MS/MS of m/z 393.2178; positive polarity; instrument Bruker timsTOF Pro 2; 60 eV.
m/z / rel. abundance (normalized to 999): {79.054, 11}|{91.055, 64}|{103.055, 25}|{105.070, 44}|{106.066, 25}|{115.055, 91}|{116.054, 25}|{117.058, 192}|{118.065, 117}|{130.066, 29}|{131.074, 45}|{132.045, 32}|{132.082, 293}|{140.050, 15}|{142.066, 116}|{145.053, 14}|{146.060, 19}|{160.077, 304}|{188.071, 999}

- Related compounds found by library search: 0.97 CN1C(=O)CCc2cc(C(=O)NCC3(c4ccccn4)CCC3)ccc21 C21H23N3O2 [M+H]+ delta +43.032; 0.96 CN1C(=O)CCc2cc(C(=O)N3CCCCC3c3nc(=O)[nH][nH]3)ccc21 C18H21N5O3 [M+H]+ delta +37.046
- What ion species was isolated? [M+H]+
- Which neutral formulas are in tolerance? C16H30ClFN6O2 (+0.6 ppm), C24H28N2O3 (+1.4 ppm), C14H26F2N8O3 (+2.4 ppm), C15H33N6O2PS (-4.6 ppm); 64 CHNOPSFCl formulas within 10 ppm
- What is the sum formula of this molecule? C24H28N2O3
- For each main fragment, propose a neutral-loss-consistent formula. 188.071 C11H10NO2+, 160.077 C10H10NO+, 132.082 C9H10N+, 118.065 C8H8N+, 117.058 C8H7N+
- Diagnostic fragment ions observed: 91.055 = benzyl/tropylium
- Which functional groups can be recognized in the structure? amide; lactam; benzene ring
- Structure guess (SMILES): Cc1ccccc1C1(CNC(=O)c2ccc3c(c2)CCC(=O)N3C)CCOCC1
